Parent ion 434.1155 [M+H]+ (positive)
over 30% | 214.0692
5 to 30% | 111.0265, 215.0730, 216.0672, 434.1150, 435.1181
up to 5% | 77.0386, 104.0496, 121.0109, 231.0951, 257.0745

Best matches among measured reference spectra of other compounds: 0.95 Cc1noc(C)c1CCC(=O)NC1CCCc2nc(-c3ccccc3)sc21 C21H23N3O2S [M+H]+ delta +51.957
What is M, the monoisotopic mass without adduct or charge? 433.1072
Determine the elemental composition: C21H18F3N3O2S
Determine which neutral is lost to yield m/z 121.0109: C14H14F3N3O2
Notable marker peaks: 77.0386 = phenyl
Assigned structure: C1CCC(NC(=O)Cn2cccc(C(F)(F)F)c2=O)c2sc(-c3ccccc3)nc21
MS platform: Bruker timsTOF Pro 2
CE: 20/40/60 eV combined
Collision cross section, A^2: 188.7
